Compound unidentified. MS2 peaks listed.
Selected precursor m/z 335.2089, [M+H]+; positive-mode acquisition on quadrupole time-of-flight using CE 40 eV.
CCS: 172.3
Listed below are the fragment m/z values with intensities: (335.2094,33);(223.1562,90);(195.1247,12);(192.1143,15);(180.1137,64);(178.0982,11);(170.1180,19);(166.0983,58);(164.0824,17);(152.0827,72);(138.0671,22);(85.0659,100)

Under [M+H]+, neutral M equals 335.2089 - 1.0073 = 334.2016 Da.
Of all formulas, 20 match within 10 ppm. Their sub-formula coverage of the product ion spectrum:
C15H31N2O4P -1.6 ppm, 100%
C16H31ClN2O3 -2.1 ppm, 100%
C17H26N4O3 +3.4 ppm, 100%
Tie-break: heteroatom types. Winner C17H26N4O3 (+3.4 ppm, RDBE 7); runner-up C15H31N2O4P needs more element kinds.
Annotated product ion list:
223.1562 C11H19N4O+, loss of C6H8O2
180.1137 C9H14N3O+, loss of C8H13NO2
166.0983 C8H12N3O+, loss of C9H15NO2
152.0827 C7H10N3O+, loss of C10H17NO2
85.0659 C5H9O+, loss of C12H18N4O2
The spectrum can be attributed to 1-(4-ethoxypyrimidin-2-yl)-4-(oxane-2-carbonyl)-1,4-diazepane, C17H26N4O3, CCOc1ccnc(N2CCCN(C(=O)C3CCCCO3)CC2)n1.
